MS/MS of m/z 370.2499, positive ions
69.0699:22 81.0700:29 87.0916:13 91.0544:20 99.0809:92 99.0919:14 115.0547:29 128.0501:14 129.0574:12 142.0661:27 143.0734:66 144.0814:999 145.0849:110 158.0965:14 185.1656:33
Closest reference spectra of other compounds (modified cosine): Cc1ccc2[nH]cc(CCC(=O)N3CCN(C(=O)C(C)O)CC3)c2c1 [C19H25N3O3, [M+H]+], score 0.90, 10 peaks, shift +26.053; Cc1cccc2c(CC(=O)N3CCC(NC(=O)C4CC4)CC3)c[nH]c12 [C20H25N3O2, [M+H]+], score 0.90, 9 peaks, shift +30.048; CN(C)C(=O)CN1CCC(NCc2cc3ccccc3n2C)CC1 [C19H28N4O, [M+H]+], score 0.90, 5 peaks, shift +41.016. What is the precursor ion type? [M+H]+. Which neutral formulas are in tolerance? C17H34F3N3S (+0.2 ppm), C19H32FN3O3 (-0.4 ppm), C15H31N9S (+0.8 ppm), C22H31N3O2 (+2.7 ppm), C12H35N9S2 (-8.3 ppm); 32 CHNOPSFCl formulas within 10 ppm. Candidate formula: C22H31N3O2. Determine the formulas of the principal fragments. 185.1656 C10H21N2O+, 144.0814 C10H10N+, 143.0734 C10H9N+, 99.0809 C6H11O+. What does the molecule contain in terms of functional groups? amide; tertiary amine; benzene ring; indole; piperazine. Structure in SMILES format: C1CN(CC2CCOCC2)CCN1C(=O)CCc1c[nH]c2ccc(C)cc12. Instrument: Bruker timsTOF Pro 2. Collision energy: 60 eV. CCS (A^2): 188.1.
